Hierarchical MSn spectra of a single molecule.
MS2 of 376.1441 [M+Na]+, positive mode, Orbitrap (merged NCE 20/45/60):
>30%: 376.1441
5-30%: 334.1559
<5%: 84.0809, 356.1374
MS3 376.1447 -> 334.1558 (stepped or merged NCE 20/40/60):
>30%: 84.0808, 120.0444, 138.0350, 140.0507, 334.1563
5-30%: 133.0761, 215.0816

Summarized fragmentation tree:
C17H21F2N3NaO3+ -(FNa)-> C17H21FN3O3+
1. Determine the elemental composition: C17H21F2N3O3
2. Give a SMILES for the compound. O=C(NC1CC1)C1CCCN(C(=O)c2cccc(OCC(F)F)n2)C1
